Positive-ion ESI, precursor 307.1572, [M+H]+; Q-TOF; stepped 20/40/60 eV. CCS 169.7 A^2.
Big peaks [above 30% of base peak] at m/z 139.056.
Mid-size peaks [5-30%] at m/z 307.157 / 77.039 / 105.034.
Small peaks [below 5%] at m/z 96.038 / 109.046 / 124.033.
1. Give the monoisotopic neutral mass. 306.1492
2. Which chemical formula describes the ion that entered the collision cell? C15H20FN4O2+
3. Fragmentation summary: 139.056 C8H8FO+; 96.038 C6H5F+; 77.039 C6H5+
4. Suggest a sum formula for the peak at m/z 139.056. C8H8FO+
5. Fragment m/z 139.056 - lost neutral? C7H12N4O
6. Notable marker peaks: 109.046 = fluorobenzyl, 77.039 = phenyl
7. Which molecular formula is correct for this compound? C15H19FN4O2
8. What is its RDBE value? 8
9. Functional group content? methoxy, tertiary amine, benzene ring, morpholine, aryl fluoride
10. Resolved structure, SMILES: COc1ccc(CN2CCOC(c3nncn3C)C2)cc1F
